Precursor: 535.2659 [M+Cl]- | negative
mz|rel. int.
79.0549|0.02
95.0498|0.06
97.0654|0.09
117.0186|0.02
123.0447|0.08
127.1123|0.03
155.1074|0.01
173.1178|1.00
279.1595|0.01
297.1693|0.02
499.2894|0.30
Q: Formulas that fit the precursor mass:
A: C19H40F3N8O2P (+0.2 ppm), C21H45ClN4O7 (-2.4 ppm), C26H44O9 (-4.1 ppm), C22H49ClN4O2S2 (-4.1 ppm), C21H41N8O4P (-4.7 ppm); 67 CHNOPSFCl formulas within 5 ppm
Q: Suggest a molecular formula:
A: C26H44O9
Q: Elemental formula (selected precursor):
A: C26H44ClO9-
Q: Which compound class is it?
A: Lipids and lipid-like molecules > Fatty Acyls > Fatty acids and conjugates
Q: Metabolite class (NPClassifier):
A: Polyketides > Linear polyketides > Open-chain polyketides
Q: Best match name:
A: Mupirocin
Q: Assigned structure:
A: CC(=CC(=O)OCCCCCCCCC(=O)O)CC1OCC(CC2OC2C(C)C(C)O)C(O)C1O
Q: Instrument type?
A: Orbitrap ID-X
Q: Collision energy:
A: merged NCE 15/20/60
